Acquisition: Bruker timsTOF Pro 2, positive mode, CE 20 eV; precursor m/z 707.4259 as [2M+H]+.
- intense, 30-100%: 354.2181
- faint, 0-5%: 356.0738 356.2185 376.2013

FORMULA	C21H27N3O2
FRAGMENTS	354.2181 C21H28N3O2+
